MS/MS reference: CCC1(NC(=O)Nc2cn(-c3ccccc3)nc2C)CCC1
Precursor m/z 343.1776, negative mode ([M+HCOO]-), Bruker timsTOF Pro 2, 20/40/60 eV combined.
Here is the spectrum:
131.0613: 8 / 172.0879: 42 (C10H10N3-) / 297.1723: 100 (C17H21N4O-)
Collision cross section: 190.8
